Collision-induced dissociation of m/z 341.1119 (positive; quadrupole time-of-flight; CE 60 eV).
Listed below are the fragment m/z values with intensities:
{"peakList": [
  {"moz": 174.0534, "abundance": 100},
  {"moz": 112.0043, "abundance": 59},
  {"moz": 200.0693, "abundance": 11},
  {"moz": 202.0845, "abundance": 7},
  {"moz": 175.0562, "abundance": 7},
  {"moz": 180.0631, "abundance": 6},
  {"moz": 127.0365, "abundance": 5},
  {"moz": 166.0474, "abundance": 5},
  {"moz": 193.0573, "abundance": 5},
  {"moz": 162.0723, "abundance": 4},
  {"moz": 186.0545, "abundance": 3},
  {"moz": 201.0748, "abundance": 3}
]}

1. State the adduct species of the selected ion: [M+H]+
2. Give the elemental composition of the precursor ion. C16H16F3N2O3+
3. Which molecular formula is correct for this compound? C16H15F3N2O3
4. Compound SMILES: CCOc1nc(C(=O)N2CCCc3c2cccc3C(F)(F)F)co1
5. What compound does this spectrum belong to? 1-(2-ethoxy-1,3-oxazole-4-carbonyl)-5-(trifluoromethyl)-1,2,3,4-tetrahydroquinoline
